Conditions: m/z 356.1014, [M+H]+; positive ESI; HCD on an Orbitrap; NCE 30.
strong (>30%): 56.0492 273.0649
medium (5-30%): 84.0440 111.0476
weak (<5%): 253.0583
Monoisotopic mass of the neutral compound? 355.0944. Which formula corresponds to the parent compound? C16H13F4N3O2. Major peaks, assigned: 273.0649 C12H9F4N2O+, 84.0440 C4H6NO+, 56.0492 C3H6N+. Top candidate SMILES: NC1(C(=O)Nc2ccc(Oc3ccc(C(F)(F)F)cn3)c(F)c2)CC1.
